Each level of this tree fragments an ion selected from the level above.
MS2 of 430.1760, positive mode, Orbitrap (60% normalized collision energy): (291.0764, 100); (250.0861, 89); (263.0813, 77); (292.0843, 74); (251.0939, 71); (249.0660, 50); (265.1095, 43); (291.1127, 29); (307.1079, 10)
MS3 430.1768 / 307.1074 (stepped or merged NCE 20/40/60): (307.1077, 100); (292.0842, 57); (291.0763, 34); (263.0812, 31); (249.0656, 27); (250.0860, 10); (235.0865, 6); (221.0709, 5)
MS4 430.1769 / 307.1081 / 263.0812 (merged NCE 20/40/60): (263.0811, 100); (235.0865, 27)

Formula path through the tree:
C25H24N3O4+, minus C7H9NO gives C18H15N2O3+, minus C2H4O gives C16H11N2O2+
Adduct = [M+H]+
Formula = C25H23N3O4
Smiles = COc1ccc(-c2cc(C(=O)NN=C(C)c3ccc(C)o3)c3ccccc3n2)c(OC)c1
